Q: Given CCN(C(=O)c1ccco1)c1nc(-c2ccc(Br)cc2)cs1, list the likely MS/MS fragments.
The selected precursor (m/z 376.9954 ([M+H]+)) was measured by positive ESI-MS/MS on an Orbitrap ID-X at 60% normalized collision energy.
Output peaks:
HIGH (> 30 %) at m/z 94.0285 [C5H4NO+], 95.0125 [C5H3O2+], 175.0086.
MID (5–30 %) at m/z 202.0195 [C10H6N2OS+].
LOW (≤ 5 %) at m/z 122.0598 [C7H8NO+], 134.0184, 280.9384 [C10H6BrN2OS+].
